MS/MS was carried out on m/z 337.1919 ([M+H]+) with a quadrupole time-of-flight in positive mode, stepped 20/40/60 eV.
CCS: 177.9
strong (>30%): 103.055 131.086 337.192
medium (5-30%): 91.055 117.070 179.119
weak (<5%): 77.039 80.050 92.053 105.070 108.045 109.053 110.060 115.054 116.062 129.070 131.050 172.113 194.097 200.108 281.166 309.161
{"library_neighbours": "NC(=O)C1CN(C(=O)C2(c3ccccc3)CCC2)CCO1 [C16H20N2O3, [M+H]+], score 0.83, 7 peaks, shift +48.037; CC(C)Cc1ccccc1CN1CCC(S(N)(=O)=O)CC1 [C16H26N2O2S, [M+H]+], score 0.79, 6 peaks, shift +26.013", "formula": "C21H24N2O2", "fragments": "309.161 C19H21N2O2+; 179.119 C10H15N2O+; 131.086 C10H11+; 129.070 C10H9+; 117.070 C9H9+; 116.062 C9H8+; 103.055 C8H7+; 91.055 C7H7+", "diagnostic_ions": "77.039 = phenyl", "smiles": "O=C(N1CCC(OCc2ccncc2)C1)C1(c2ccccc2)CCC1"}
